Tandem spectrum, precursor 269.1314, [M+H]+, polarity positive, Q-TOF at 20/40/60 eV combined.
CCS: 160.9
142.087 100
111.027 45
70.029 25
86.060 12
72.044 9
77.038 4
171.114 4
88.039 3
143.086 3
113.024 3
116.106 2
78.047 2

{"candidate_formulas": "C12H22ClFO3 (-0.1 ppm), C13H20N2O2S (-1.6 ppm), C21H16 (-4.0 ppm), C13H17FN2O3 (+6.7 ppm), C18H17FO (-8.3 ppm); 21 CHNOPSFCl formulas within 10 ppm", "formula": "C13H20N2O2S", "precursor_ion": "C13H21N2O2S+", "fragments": "142.087 C7H12NO2+; 111.027 C6H7S+; 70.029 C3H4NO+", "smiles": "Cc1ccsc1CNC(=O)N1CCOC(C)C1C"}
